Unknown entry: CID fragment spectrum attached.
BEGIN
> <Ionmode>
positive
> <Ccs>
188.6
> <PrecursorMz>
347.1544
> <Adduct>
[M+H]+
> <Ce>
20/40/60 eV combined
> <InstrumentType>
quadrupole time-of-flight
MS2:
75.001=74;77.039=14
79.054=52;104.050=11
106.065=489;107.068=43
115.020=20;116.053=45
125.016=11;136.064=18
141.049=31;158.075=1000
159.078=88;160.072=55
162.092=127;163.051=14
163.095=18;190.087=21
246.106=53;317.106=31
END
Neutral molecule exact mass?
346.1463
List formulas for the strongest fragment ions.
162.092 C10H12NO+; 158.075 C6H12N3S+; 106.065 C7H8N+
Can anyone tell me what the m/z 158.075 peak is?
C6H12N3S+
From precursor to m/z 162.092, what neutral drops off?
C7H11N3OS
Formula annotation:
C17H22N4O2S
Ring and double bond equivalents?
9
Functional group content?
amide, benzene ring
Connectivity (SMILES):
CCC(=O)NC(C(=O)Nc1nnc(CC(C)C)s1)c1ccccc1
What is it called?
N-({[5-(2-methylpropyl)-1,3,4-thiadiazol-2-yl]carbamoyl}(phenyl)methyl)propanamide
